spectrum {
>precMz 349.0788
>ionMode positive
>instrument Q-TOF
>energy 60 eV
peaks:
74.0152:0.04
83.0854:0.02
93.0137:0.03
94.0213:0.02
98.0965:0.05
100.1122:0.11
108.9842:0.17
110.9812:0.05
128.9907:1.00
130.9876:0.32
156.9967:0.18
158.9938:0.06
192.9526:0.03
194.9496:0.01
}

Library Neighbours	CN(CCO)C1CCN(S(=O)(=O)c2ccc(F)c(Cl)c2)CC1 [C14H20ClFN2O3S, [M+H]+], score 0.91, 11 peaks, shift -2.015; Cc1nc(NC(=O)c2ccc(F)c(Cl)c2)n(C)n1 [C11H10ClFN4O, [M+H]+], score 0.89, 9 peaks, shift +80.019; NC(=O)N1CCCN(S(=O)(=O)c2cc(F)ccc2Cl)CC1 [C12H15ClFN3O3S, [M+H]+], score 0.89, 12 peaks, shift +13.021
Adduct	[M+H]+
Neutral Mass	348.0711
Candidate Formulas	C14H18ClFN2O3S (+1.3 ppm), C14H16Cl2F2N4 (-1.4 ppm), C9H18F2N4O4S2 (-6.4 ppm), C15H13FN4O3S (+6.6 ppm); 118 CHNOPSFCl formulas within 10 ppm
Formula	C14H18ClFN2O3S
Precursor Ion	C14H19ClFN2O3S+
Smiles	O=C(CNS(=O)(=O)c1ccc(F)c(Cl)c1)N1CCCCCC1
